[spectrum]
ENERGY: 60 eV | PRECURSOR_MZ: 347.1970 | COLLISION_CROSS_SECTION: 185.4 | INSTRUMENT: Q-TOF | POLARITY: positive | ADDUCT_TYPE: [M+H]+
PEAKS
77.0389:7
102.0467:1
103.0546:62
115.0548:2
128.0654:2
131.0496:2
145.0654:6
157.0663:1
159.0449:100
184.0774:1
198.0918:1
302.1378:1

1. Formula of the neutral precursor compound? C19H26N2O4
2. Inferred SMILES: COCC1(CN(C)C)COCCN1C(=O)c1cc2c(C)cccc2o1
